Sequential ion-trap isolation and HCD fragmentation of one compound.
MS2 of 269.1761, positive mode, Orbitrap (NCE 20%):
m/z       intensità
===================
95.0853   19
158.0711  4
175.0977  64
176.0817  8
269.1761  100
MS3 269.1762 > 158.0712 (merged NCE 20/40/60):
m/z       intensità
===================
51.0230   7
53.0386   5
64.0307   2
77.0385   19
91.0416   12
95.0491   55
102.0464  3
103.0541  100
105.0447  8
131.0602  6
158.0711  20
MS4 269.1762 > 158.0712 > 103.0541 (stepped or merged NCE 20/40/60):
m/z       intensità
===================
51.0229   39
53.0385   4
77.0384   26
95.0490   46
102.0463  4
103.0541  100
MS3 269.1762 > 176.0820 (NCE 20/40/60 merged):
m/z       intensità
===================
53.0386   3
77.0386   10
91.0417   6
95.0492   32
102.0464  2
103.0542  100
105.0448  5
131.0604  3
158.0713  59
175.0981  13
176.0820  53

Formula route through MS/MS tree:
C16H21N4+ -(C7H13N)-> C9H8N3+ -(CHN3)-> C8H7+
{"adduct": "[M+H]+", "formula": "C16H20N4", "smiles": "C(NC1CC2CCC1C2)c1ncn(-c2ccccc2)n1"}
